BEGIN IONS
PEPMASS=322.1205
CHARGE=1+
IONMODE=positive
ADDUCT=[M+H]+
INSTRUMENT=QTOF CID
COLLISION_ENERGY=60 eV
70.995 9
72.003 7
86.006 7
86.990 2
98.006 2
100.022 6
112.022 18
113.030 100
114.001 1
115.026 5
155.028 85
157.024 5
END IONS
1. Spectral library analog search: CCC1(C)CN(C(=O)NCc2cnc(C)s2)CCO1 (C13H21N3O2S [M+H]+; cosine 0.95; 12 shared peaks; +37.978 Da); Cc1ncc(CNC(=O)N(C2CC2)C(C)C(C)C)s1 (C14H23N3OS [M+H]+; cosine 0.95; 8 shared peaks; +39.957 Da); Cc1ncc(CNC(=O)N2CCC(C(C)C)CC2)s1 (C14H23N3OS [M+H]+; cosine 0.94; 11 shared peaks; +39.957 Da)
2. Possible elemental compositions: C13H18F3N3OS (+3.0 ppm), C16H17F2N3S (+6.5 ppm), C15H19ClF3NO (+7.8 ppm); 53 CHNOPSFCl formulas within 10 ppm
3. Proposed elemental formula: C13H18F3N3OS
4. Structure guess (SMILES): n1cc(CNC(=O)N(CCC(F)(F)F)C2CCC2)sc1C
